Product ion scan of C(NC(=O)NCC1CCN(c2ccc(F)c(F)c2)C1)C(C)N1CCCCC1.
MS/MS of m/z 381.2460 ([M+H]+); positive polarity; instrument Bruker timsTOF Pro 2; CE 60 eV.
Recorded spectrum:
strong (>30%): 86.0968 113.0718 126.1286 140.0318 168.0628 169.1346 194.0782 196.0937
